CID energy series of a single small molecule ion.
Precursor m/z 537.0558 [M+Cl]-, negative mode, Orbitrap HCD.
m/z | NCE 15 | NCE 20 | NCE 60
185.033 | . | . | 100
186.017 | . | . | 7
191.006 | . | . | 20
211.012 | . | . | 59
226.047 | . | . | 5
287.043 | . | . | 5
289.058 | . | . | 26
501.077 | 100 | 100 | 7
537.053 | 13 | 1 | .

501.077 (C24H11F6N4O2-) rules the low-energy spectrum, and 185.033 (C8H4F3N2-) rules the high-energy one.
{"fragments": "501.077 C24H11F6N4O2-; 211.012 C9H2F3N2O-; 191.006 C9HF2N2O-; 185.033 C8H4F3N2-", "formula": "C24H12F6N4O2", "name": "DJ-V-159", "smiles": "c1cc(C(=O)Nc2ccc(C#N)c(C(F)(F)F)c2)cc(C(=O)Nc2ccc(C#N)c(C(F)(F)F)c2)c1"}
